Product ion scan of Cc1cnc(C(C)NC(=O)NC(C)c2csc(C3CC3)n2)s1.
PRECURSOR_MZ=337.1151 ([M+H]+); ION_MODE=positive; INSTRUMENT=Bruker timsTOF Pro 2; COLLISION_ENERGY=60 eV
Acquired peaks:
73.0118 [0.17] 84.0037 [0.03] 85.0116 [0.21] 97.0112 [0.02] 100.0224 [0.02]
124.0226 [0.05] 126.0379 [1.00] 152.0539 [0.46]
Collision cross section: 178.6
